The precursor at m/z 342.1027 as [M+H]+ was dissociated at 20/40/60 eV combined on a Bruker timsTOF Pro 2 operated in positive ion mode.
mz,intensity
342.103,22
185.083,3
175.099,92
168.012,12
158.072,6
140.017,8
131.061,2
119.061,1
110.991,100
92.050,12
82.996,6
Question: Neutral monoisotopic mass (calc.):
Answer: 341.0946
Question: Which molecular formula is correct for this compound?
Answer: C16H15N5O2S
Question: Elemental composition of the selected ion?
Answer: C16H16N5O2S+
Question: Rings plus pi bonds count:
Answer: 12
Question: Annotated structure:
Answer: O=C(CNC(=O)c1ccsc1)Nc1cnn(Cc2ccccn2)c1
